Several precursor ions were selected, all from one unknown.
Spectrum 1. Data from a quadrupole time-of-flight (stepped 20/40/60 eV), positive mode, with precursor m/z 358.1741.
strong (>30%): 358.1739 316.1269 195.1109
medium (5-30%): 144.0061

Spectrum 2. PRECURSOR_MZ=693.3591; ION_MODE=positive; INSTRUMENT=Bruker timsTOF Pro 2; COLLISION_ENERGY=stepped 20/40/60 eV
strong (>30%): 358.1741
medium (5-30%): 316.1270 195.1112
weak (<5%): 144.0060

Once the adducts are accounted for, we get 335.1849 from 358.1741 as [M+Na]+, 335.1849 from 693.3591 as [2M+Na]+.
1. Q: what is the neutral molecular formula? C17H25N3O4
2. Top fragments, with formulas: from the [2M+Na]+ precursor, 358.1741 C17H25N3NaO4+, 316.1270 C14H19N3NaO4+, 195.1112 C8H16N2NaO2+, 144.0060 C6H3NNaO2+
3. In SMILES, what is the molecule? CNC(=O)C1(COC)CCCN1C(=O)c1cccnc1OC(C)C
